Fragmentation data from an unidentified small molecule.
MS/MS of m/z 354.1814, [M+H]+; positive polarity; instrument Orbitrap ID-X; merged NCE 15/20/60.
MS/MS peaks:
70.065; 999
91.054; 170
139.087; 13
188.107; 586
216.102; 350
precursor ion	C20H24N3O3+
diagnostic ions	91.054 = benzyl/tropylium, 70.065 = pyrrolinium (proline/pyrrolidine immonium)
formula	C20H23N3O3
rdbe	11
groups	amide; methoxy; benzene ring; pyridine; pyrrolidine
smiles	COc1ccc(N(C)C(=O)C2CCCN2C(=O)Cc2ccccc2)cn1
